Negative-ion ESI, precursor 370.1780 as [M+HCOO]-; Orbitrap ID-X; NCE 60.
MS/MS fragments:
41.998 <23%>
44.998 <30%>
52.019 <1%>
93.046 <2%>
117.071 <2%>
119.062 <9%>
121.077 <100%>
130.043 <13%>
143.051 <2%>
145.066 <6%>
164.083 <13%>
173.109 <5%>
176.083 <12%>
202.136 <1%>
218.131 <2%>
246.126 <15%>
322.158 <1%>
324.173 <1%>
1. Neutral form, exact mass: 325.1790
2. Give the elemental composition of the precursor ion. C20H24N3O4-
3. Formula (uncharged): C19H23N3O2
4. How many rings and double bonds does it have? 10
5. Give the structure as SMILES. O=C(NCC1(C(O)c2ccccc2)CC1)c1n[nH]c2c1CCCC2
